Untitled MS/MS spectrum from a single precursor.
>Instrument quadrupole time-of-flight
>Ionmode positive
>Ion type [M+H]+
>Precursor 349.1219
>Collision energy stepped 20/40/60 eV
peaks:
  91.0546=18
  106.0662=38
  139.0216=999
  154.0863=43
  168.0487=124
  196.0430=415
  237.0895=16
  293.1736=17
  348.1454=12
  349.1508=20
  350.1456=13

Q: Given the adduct [M+H]+, what is the neutral mass? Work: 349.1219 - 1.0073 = 348.1146 Da.
Accurate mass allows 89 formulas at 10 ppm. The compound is C17H20N2O4S (+0.7 ppm, 9 rings plus double bonds).
The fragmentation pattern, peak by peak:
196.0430 C9H10NO2S+, loss of C8H11NO2
168.0487 C8H10NOS+, loss of C9H11NO3
154.0863 C8H12NO2+, loss of C9H9NO2S
139.0216 C7H7OS+, loss of C10H14N2O3
106.0662 C7H8N+, loss of C10H13NO4S
Bond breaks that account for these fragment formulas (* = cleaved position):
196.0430 *C(=O)CNC(=O)c1cc(C)c(C)s1
168.0487 *CNC(=O)c1cc(C)c(C)s1
154.0863 *Nc1cc(OC)cc(OC)c1
139.0216 *C(=O)c1cc(C)c(C)s1
Solution: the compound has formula C17H20N2O4S and SMILES COc1cc(NC(=O)CNC(=O)c2cc(C)c(C)s2)cc(OC)c1.
